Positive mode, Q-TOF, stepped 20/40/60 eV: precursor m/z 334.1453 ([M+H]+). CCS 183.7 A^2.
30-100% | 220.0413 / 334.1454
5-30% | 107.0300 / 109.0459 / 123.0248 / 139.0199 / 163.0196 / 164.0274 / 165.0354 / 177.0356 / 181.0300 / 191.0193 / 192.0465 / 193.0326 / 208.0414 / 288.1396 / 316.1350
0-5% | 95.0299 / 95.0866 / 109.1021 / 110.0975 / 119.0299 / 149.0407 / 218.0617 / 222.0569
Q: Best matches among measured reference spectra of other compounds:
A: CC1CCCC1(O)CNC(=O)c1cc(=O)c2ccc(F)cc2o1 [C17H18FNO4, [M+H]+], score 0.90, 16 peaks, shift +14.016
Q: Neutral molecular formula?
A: C18H20FNO4
Q: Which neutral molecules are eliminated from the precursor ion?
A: H2O (water) to 316.1350
Q: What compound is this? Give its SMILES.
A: CC1(C)CCCC1(O)CNC(=O)c1cc(=O)c2ccc(F)cc2o1
Q: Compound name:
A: 7-fluoro-N-[(1-hydroxy-2,2-dimethylcyclopentyl)methyl]-4-oxo-4H-chromene-2-carboxamide
